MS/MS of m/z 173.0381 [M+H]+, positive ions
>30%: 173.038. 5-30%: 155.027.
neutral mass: 172.0306
formula: C6H8N2O2S
smiles: CCNc1nc(C(=O)O)cs1
instrument: Orbitrap ID-X
collision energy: NCE 15
